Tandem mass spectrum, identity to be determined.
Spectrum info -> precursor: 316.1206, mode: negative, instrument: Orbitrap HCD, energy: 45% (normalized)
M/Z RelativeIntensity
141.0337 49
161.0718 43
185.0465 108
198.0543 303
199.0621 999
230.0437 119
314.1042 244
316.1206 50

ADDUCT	[M-H]-
FORMULA	C18H15N5O
SMILES	O=C1NNc2nc(CN3Cc4ccccc4C3)nc3cccc1c23
